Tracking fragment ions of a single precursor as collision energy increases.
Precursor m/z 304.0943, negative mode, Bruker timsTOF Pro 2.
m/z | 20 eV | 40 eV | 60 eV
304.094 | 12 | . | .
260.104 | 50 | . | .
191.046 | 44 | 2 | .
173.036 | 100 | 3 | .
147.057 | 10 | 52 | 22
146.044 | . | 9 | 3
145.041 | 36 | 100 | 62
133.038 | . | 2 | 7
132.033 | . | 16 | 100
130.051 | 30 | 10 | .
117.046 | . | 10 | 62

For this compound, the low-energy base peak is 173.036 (C9H5N2O2-) and the high-energy base peak is 132.033 (C7H4N2O-).
{"adduct": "[M-H]-", "fragments": "260.104 C13H14N3O3-, 173.036 C9H5N2O2-, 147.057 C8H7N2O-, 145.041 C8H5N2O-, 132.033 C7H4N2O-, 130.051 C5H8NO3-, 117.046 C7H5N2-", "formula": "C14H15N3O5", "name": "4-[2-(2-oxo-2,3-dihydro-1H-1,3-benzodiazol-1-yl)acetyl]morpholine-3-carboxylic acid", "smiles": "C1CN(C(=O)Cn2c(=O)[nH]c3ccccc32)C(C(=O)O)CO1"}
